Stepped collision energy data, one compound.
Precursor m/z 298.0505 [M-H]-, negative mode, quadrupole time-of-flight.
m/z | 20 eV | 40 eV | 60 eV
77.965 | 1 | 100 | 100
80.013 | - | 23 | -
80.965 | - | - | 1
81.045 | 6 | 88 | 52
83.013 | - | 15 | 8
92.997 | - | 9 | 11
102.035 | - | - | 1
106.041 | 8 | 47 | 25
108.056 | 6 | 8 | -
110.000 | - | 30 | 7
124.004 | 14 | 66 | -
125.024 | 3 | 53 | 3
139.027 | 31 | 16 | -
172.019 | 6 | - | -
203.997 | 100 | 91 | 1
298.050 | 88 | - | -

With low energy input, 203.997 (C6H6NO5S-) is the prominent product ion; with high energy input, 77.965 (NO2S-) is.
formula: C11H13N3O5S
name: methyl 5-{[(3-methyl-1H-pyrazol-4-yl)methyl]sulfamoyl}furan-2-carboxylate
smiles: COC(=O)c1ccc(S(=O)(=O)NCc2c[nH]nc2C)o1
